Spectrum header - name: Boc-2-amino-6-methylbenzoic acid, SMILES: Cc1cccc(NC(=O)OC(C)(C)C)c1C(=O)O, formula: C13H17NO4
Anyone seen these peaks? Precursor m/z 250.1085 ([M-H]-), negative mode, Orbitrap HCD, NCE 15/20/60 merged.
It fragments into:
> 30 %: 176.0348 [C9H6NO3-]	41.9980 [CNO-]. 5–30 %: 132.0449 [C8H6NO-]	57.0340 [C3H5O-].
